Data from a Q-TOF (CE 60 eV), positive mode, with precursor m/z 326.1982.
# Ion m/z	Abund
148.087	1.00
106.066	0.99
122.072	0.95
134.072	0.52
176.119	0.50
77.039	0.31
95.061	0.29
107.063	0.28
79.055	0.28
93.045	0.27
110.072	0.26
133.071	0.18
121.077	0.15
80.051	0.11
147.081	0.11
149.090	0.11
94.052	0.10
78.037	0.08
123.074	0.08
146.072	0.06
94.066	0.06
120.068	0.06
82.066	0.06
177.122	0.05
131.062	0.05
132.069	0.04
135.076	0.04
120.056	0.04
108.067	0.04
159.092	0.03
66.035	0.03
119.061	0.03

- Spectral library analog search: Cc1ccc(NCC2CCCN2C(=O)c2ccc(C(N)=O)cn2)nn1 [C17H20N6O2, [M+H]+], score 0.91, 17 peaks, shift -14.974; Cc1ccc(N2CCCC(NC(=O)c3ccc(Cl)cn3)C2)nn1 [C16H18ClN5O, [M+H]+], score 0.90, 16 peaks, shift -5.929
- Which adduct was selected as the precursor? [M+H]+
- What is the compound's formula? C18H23N5O
- What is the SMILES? Cc1cnc(C(=O)NC2CCCN(c3ccc(C)nn3)C2)c(C)c1
- Known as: 3,5-dimethyl-N-[1-(6-methylpyridazin-3-yl)piperidin-3-yl]pyridine-2-carboxamide
